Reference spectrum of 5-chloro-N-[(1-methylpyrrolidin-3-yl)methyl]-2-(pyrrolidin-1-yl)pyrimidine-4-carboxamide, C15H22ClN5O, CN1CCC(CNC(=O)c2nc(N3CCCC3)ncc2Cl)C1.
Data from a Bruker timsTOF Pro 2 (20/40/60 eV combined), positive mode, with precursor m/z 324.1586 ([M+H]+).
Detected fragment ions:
324.159 100
184.064 21
212.059 20
142.017 12
141.103 11
96.082 9
182.049 9
98.097 5
CCS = 180.0
